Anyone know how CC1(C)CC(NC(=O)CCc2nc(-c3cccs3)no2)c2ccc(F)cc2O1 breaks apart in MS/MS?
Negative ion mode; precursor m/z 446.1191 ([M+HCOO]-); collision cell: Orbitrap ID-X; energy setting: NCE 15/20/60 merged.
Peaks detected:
BIG PEAKS: m/z 44.9978 138.0355 400.1134 [C20H19FN3O3S-]
MID-SIZE PEAKS: m/z 41.9981 [CNO-] 111.0246 [C6H4FO-] 136.0198 344.0511 [C16H11FN3O3S-]
SMALL PEAKS: m/z 149.0402 177.0717 [C11H10FO-] 192.0461
